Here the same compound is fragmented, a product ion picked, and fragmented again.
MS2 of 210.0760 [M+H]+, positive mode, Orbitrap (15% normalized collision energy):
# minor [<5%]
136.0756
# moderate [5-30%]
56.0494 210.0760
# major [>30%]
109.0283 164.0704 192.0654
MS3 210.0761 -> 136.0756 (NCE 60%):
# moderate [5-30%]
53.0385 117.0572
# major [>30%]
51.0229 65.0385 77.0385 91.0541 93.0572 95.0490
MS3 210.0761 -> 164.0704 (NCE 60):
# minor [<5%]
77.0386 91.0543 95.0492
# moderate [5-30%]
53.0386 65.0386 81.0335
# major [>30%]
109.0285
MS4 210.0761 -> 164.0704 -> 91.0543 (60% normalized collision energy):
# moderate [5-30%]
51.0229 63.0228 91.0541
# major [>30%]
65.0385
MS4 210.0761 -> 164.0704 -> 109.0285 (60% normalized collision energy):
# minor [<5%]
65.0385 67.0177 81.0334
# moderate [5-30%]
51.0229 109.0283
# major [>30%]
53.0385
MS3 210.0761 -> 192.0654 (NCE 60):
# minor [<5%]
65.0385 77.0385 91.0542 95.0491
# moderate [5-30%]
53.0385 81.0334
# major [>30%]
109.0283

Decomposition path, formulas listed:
C10H12NO4+ -(C2H2O3)-> C8H10NO+
C10H12NO4+ -(CH2O2)-> C9H10NO2+ -(C3H5N)-> C6H5O2+
C10H12NO4+ -(H2O)-> C10H10NO3+
Question: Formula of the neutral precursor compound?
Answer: C10H11NO4
Question: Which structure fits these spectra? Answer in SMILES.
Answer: Cc1ccoc1C(=O)NC1(C(=O)O)CC1
